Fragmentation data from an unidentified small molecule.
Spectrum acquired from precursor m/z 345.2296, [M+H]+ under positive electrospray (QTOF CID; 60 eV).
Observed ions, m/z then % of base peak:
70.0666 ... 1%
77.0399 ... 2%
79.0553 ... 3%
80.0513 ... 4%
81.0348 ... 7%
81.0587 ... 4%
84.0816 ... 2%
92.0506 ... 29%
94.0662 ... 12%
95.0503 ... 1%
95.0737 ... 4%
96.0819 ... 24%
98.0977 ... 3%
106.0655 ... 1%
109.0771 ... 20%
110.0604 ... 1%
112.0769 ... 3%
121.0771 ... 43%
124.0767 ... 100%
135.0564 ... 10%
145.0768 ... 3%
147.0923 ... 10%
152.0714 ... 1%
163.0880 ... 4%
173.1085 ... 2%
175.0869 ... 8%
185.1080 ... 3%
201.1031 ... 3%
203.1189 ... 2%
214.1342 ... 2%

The [M+H]+ assignment implies a neutral mass of 345.2296 - 1.0073 = 344.2223 Da.
Formula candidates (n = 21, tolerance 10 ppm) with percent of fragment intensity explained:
C16H29FN4O3 -0.1 ppm, 83%
C17H33N2O3P -1.6 ppm, 83%
C19H28N4O2 +3.2 ppm, 95%
C12H25FN10O +7.7 ppm, 89%
C19H28N4O2 explains m/z 152.0714 as C8H10NO2+, a fragment for which C12H25FN10O has no subformula.
Given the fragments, C19H28N4O2 is the most plausible formula (+3.2 ppm; RDBE 8).
Fragment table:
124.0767 C7H10NO+, loss of C12H19N3O
121.0771 C7H9N2+, loss of C12H20N2O2
109.0771 C6H9N2+, loss of C13H20N2O2
96.0819 C6H10N+, loss of C13H19N3O2
92.0506 C6H6N+, loss of C13H23N3O2
The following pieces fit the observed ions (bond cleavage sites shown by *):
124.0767 *CC(=O)NC1CCCC1
109.0771 *Nc1cccc(C)n1
96.0819 *CN1CCCC(*)C1
92.0506 *c1cccc(C)n1
Compound: C1C(C(=O)Nc2cccc(C)n2)CCCN1CC(=O)NC1CCCC1; Formula: C19H28N4O2
